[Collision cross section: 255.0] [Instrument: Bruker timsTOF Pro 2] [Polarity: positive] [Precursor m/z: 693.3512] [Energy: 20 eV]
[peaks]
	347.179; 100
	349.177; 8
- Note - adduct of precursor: [2M+H]+
- MolecularFormula: C19H26N2O2S
- What's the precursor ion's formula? C38H53N4O4S2+
